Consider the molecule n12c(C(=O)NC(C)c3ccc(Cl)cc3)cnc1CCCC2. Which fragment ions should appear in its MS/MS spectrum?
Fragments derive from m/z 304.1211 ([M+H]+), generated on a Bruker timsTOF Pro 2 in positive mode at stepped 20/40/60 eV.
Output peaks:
# INTENSE (30-100%)
123.092 [C7H11N2+],149.071 [C8H9N2O+],166.098 [C8H12N3O+],304.122 [C16H19ClN3O+]
# MODERATE (5-30%)
81.045 [C4H5N2+],82.053 [C4H6N2+],94.065,107.024 [C5H3N2O+]
# FAINT (0-5%)
103.055 [C8H7+],121.076 [C7H9N2+],124.051 [C5H6N3O+],139.031 [C8H8Cl+]
Collision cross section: 178.7
